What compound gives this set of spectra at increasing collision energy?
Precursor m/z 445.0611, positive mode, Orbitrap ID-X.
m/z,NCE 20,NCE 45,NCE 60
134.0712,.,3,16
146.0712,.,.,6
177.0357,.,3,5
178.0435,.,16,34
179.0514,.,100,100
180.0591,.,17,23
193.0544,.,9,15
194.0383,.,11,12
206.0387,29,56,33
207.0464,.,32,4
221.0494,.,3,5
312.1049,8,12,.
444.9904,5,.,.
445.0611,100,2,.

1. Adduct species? [M+H]+
2. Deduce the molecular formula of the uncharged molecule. C17H15F3N4O3S2
3. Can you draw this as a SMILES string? Cc1nnc2sc(C(=O)NCc3ccc(S(=O)(=O)C(F)(F)F)cc3)c(N)c2c1C
